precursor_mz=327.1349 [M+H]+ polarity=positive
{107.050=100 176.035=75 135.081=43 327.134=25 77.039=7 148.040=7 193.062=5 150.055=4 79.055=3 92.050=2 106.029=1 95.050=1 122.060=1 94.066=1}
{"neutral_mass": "326.1267", "candidate_formulas": "C18H18N2O4 (+3.0 ppm), C13H24F2N2OS2 (-6.7 ppm), C18H19ClN4 (-6.7 ppm), C12H27N2O2PS2 (+7.6 ppm); 54 CHNOPSFCl formulas within 10 ppm", "formula": "C18H18N2O4", "fragments": "176.035 C9H6NO3+; 135.081 C9H11O+; 107.050 C7H7O+", "diagnostic_ions": "107.050 = hydroxybenzyl, 77.039 = phenyl", "smiles": "CC(Cc1ccc(O)cc1)NC(=O)c1ccc2c(c1)OCC(=O)N2", "name": "N-[1-(4-hydroxyphenyl)propan-2-yl]-3-oxo-3,4-dihydro-2H-1,4-benzoxazine-7-carboxamide", "instrument": "Bruker timsTOF Pro 2", "collision_energy": "stepped 20/40/60 eV", "ccs": "178.6"}
